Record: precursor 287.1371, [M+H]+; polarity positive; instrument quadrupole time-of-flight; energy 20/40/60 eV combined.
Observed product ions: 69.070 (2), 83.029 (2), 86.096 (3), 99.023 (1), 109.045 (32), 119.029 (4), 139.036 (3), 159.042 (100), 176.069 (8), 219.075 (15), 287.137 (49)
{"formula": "C14H17F3N2O", "smiles": "O=C(NCc1ccc(C(F)(F)F)cc1)NC1CCCC1", "name": "3-cyclopentyl-1-{[4-(trifluoromethyl)phenyl]methyl}urea"}
